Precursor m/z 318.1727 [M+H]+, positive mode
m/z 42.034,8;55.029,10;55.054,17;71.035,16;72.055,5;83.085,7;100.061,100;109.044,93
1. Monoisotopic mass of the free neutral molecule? 317.1652
2. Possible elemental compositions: C8H22ClF2N9 (-0.2 ppm), C16H20FN5O (+0.7 ppm), C15H27NO4S (-2.1 ppm); 12 CHNOPSFCl formulas within 5 ppm
3. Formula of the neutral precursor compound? C16H20FN5O
4. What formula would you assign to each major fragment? 109.044 C7H6F+, 100.061 C2H6N5+, 55.054 C4H7+
5. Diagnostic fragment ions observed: 109.044 = fluorobenzyl
6. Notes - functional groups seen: amide, benzene ring, aryl fluoride
7. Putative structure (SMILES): O=C(Cc1ccc(F)cc1)NCc1nnnn1C1CCCCC1
8. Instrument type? Orbitrap ID-X
9. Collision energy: 60% (normalized)
